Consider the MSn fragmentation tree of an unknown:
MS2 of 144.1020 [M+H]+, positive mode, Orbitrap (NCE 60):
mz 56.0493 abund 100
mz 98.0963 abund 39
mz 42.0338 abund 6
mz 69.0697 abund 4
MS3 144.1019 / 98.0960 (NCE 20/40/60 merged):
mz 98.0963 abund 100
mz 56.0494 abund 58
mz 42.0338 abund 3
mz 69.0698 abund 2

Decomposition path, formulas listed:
C7H14NO2+, minus CH2O2 gives C6H12N+
Q: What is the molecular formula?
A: C7H13NO2
Q: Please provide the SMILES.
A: CC1CCNC(C(=O)O)C1
